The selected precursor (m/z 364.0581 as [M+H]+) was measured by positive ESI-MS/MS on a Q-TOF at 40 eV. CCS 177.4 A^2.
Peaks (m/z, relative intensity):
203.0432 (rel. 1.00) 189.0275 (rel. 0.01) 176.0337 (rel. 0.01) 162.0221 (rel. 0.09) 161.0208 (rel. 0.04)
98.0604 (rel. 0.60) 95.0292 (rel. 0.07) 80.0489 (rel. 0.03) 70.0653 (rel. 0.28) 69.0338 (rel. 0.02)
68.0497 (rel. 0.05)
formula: C13H12F3N3O4S
smiles: CN1CCC(c2nc(-c3ccc(OC(F)(F)F)cc3)no2)S1(=O)=O
